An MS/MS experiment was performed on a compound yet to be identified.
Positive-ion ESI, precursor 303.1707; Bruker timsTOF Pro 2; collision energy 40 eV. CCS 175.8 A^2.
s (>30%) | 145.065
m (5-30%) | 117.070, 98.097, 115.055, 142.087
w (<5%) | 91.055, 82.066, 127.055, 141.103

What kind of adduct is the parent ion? [M+H]+. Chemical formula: C17H22N2O3. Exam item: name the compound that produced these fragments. N-[(1S)-1-(1-benzofuran-2-yl)ethyl]-4-hydroxy-4-methylpiperidine-1-carboxamide. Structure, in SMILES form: CC(NC(=O)N1CCC(C)(O)CC1)c1cc2ccccc2o1.
